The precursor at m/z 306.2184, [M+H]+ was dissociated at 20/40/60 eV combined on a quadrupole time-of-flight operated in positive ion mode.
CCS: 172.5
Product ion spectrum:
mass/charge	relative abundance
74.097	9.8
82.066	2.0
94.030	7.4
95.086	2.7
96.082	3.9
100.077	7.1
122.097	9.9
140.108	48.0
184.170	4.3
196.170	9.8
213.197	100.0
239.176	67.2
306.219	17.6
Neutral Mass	305.2103
Precursor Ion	C17H28N3O2+
Fragments	239.176 C13H23N2O2+, 213.197 C12H25N2O+, 140.108 C8H14NO+, 122.097 C8H12N+, 74.097 C4H12N+
Formula	C17H27N3O2
Rdbe	6
Groups	amide, piperidine
Smiles	CCN(CC)C(=O)CCC1CCN(C(=O)c2ccc[nH]2)CC1
